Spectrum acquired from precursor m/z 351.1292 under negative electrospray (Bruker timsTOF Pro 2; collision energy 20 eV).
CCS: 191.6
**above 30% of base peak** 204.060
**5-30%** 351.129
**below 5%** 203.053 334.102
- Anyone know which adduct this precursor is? [M-H]-
- Candidate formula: C19H20N4OS
- Tentative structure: CCc1ccc(-c2nnc(SC(Cc3ccccc3)C(N)=O)[nH]2)cc1
